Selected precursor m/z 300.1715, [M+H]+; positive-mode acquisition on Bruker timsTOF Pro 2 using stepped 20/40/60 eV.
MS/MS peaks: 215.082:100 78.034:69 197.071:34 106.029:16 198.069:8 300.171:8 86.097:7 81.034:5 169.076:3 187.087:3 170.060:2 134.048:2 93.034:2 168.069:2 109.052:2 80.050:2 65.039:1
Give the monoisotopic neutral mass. 299.1634
Which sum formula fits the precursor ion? C17H22N3O2+
Which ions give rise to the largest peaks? 215.082 C12H11N2O2+, 197.071 C12H9N2O+, 106.029 C6H4NO+, 86.097 C5H12N+, 81.034 C5H5O+, 78.034 C5H4N+
Which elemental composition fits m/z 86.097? C5H12N+
Which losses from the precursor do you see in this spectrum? C5H11N (piperidine) to 215.082
Which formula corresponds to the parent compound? C17H21N3O2
Ring/double-bond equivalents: 9
What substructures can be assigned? amide; tertiary amine; pyridine; piperidine; furan
SMILES: O=C(NCC(c1ccco1)N1CCCCC1)c1ccccn1
